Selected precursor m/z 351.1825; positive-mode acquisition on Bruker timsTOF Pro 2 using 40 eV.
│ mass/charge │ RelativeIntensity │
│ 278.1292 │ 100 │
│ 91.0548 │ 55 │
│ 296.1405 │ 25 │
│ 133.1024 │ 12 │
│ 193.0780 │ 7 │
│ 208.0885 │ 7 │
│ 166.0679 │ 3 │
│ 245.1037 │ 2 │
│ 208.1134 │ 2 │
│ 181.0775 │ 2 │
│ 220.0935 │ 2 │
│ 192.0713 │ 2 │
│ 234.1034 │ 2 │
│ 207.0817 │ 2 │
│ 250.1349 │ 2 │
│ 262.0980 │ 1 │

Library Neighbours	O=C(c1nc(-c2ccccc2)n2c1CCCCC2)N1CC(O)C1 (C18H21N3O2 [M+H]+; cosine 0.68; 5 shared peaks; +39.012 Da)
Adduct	[M+H]+
Candidate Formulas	C20H22N4O2 (+2.7 ppm), C12H23F5N4O2 (+3.2 ppm), C14H24F2N4O4 (-3.8 ppm); 44 CHNOPSFCl formulas within 10 ppm
Formula	C20H22N4O2
Fragments	278.1292 C17H16N3O+, 133.1024 C10H13+, 91.0548 C7H7+
Diagnostic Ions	91.0548 = benzyl/tropylium
Smiles	CCC(Cc1ccccc1)c1nc(-c2ccc(C(=O)N(C)C)nc2)no1
Name	N,N-dimethyl-5-[5-(1-phenylbutan-2-yl)-1,2,4-oxadiazol-3-yl]pyridine-2-carboxamide
